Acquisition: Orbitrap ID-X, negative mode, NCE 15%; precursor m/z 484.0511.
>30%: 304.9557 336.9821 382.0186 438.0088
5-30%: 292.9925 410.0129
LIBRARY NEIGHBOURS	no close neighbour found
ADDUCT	[M-H]-
FORMULA	C22H20BrN3O5
FRAGMENTS	438.0088 C20H13BrN3O4-; 410.0129 C19H13BrN3O3-; 382.0186 C18H13BrN3O2-; 336.9821 C13H10BrN2O4-; 304.9557 C12H6BrN2O3-; 292.9925 C12H10BrN2O2-
SMILES	CCOC(=O)c1nn(-c2cccc(Br)c2)c(=O)cc1OCC(=O)NCc1ccccc1
